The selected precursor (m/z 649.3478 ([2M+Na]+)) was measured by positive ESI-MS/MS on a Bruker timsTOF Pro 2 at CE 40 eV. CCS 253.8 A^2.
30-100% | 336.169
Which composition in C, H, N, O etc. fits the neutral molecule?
C18H23N3O2
